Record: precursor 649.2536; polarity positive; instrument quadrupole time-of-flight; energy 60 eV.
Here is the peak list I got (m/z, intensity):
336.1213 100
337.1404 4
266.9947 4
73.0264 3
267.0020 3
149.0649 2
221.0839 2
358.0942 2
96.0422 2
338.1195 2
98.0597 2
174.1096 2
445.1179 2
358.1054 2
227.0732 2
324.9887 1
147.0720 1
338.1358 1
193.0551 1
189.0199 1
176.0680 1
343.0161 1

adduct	[2M+Na]+
formula	C18H19NO4
smiles	O=C(O)c1ccc(CCC(=O)N2CCCC2c2ccco2)cc1
name	4-{3-[2-(furan-2-yl)pyrrolidin-1-yl]-3-oxopropyl}benzoic acid
